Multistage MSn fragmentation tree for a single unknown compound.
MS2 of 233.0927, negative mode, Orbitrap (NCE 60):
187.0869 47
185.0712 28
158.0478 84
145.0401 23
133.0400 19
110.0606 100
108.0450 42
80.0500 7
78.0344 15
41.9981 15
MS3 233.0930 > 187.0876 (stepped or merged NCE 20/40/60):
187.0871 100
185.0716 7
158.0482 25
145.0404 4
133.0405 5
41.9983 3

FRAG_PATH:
C12H13N2O3- -(CH2O2)-> C11H11N2O-
1. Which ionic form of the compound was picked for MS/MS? [M-H]-
2. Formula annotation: C12H14N2O3
3. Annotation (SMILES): O=C(O)C1CCCCN1C(=O)c1cccnc1
